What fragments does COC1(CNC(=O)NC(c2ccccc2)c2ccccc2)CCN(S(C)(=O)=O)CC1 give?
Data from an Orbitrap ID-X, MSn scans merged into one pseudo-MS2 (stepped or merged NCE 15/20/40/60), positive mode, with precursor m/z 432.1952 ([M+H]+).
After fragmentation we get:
<peak mz="70.065" i="6"/> <C4H8N+>
<peak mz="94.065" i="5"/> <C6H8N+>
<peak mz="95.073" i="7"/> <C6H9N+>
<peak mz="96.081" i="8"/> <C6H10N+>
<peak mz="115.054" i="4"/>
<peak mz="128.062" i="6"/>
<peak mz="141.070" i="3"/>
<peak mz="151.054" i="4"/>
<peak mz="152.062" i="40"/>
<peak mz="165.070" i="43"/> <C13H9+>
<peak mz="166.078" i="11"/> <C13H10+>
<peak mz="167.085" i="100"/> <C13H11+>
<peak mz="174.058" i="21"/> <C7H12NO2S+>
<peak mz="191.085" i="19"/> <C7H15N2O2S+>
<peak mz="400.169" i="44"/> <C21H26N3O3S+>
<peak mz="432.195" i="7"/> <C22H30N3O4S+>
